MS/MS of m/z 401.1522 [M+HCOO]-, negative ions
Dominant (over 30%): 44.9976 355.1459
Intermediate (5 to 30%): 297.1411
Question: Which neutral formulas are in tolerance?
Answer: C11H23F2N6O3P (+0.7 ppm), C20H21FN2O3 (+1.1 ppm), C13H27ClFN4O2P (-1.2 ppm), C12H22F6N2O3 (+1.5 ppm), C15H22ClFN6O (+3.5 ppm); 34 CHNOPSFCl formulas within 5 ppm
Question: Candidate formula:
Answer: C20H21FN2O3
Question: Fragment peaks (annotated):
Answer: 355.1459 C20H20FN2O3-; 297.1411 C18H18FN2O-
Question: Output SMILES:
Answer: N1(Cc2ccc(F)cc2)CC(CNC(=O)COc2ccccc2)CC1=O
Question: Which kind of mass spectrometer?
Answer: Orbitrap ID-X
Question: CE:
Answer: NCE 15
